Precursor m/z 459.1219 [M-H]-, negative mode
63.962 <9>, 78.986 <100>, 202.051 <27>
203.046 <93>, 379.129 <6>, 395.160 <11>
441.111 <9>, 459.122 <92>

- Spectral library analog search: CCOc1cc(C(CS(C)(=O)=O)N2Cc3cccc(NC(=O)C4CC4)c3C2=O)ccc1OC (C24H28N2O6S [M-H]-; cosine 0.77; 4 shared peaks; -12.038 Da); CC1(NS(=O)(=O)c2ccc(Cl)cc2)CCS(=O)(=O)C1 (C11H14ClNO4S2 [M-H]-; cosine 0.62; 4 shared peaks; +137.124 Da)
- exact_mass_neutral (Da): 460.1304
- Formula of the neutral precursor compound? C22H24N2O7S
- Substructures: amide, imide, sulfone, methoxy, benzene ring
- Any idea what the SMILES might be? CCOc1cc(C(CS(C)(=O)=O)N2C(=O)c3cccc(NC(C)=O)c3C2=O)ccc1OC
- Chemical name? Apremilast
- MS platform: Orbitrap ID-X
- CE: NCE 20
